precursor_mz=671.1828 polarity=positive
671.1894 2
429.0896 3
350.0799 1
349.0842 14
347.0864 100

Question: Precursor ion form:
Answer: [2M+Na]+
Question: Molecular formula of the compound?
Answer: C15H20N2O2S2
Question: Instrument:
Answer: Bruker timsTOF Pro 2
Question: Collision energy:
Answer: 20 eV
Question: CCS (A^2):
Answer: 236.9
